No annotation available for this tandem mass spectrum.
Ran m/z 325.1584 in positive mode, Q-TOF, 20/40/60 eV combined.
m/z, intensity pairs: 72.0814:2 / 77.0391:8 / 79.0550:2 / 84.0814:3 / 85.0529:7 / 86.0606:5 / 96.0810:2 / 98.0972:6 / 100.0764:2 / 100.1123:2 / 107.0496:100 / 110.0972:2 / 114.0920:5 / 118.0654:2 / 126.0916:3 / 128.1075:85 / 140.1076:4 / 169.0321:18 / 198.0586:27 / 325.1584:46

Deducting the [M+H]+ adduct from the precursor gives 325.1584 - 1.0073 = 324.1511 Da.
formula_candidates=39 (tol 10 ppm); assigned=C16H24N2O3S; error=+1.1 ppm; rdbe=6
Fragment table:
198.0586 C9H12NO2S+, loss of C7H13NO
169.0321 C8H9O2S+, loss of C8H16N2O
128.1075 C7H14NO+, loss of C9H11NO2S
114.0920 C6H12NO+, loss of C10H13NO2S
107.0496 C7H7O+, loss of C9H18N2O2S
98.0972 C6H12N+, loss of C10H13NO3S
86.0606 C4H8NO+, loss of C12H17NO2S
85.0529 C4H7NO+, loss of C12H18NO2S
77.0391 C6H5+, loss of C10H20N2O3S; phenyl
Assigned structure CS(=O)(=O)c1ccc(CNCC2CN(C3CC3)CCO2)cc1; molecular formula C16H24N2O3S.
